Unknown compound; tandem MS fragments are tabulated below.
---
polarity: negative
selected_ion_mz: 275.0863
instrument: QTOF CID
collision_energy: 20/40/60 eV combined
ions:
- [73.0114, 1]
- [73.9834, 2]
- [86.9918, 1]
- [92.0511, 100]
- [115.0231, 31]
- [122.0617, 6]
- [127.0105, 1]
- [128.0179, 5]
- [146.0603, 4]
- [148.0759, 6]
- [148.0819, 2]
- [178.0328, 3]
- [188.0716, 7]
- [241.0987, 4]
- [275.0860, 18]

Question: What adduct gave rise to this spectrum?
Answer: [M-H]-
Question: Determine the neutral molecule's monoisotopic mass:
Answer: 276.0932
Question: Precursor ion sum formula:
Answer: C14H15N2O2S-
Question: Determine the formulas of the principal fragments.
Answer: 148.0759 C9H10NO-; 122.0617 C7H8NO-; 92.0511 C6H6N-
Question: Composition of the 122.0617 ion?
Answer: C7H8NO-
Question: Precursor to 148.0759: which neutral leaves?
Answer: C5H5NOS
Question: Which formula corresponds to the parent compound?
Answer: C14H16N2O2S
Question: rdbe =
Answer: 8
Question: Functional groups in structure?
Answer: amide; thioether; benzene ring
Question: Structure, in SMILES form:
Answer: Cc1cc(CSC(C)C(=O)Nc2ccccc2)on1
Question: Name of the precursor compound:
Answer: 2-{[(3-methyl-1,2-oxazol-5-yl)methyl]sulfanyl}-N-phenylpropanamide
